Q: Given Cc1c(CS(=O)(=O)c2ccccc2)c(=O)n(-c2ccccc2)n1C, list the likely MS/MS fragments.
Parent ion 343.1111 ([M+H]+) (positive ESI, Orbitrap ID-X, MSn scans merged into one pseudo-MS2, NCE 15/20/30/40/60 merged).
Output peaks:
{53.0385(57);56.0494(281);65.0385(226);67.0541(107);68.0619(106);93.0333(67);95.0490(21);111.0439(33);118.0649(23);201.1021(999) C12H13N2O+;343.1102(112) C18H19N2O3S+}
